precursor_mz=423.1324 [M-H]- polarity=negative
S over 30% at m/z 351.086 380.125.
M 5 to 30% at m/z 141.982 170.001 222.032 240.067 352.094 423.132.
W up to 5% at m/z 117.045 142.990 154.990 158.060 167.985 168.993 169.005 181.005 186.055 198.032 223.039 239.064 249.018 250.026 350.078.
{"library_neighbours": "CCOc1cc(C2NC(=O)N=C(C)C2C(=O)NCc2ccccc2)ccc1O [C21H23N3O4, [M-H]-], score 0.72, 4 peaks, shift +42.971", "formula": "C20H25ClN2O6", "rdbe": "9", "smiles": "CCOc1cc(C2NC(=O)N(C)C(C)=C2C(=O)OCC2CCCO2)cc(Cl)c1O", "instrument": "Orbitrap ID-X, MSn scans merged into one pseudo-MS2", "collision_energy": "NCE 20/30/40/60 merged"}
